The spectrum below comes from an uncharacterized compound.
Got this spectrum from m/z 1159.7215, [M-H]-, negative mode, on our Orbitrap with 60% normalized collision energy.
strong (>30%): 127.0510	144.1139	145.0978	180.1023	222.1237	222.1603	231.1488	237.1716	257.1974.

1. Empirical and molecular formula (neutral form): C55H96N14O13
2. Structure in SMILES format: CCC(C)C(NC(=O)C(CCC(=O)O)NC(=O)C(NC(=O)C(CCC(N)=O)NC(=O)C(N)CCCCN)C(C)CC)C(=O)NC(CCCCN)C(=O)NC(CCCCN)C(=O)NC(Cc1ccccc1)C(=O)NC(CCCCN)C(=O)O
3. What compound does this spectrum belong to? Gap19
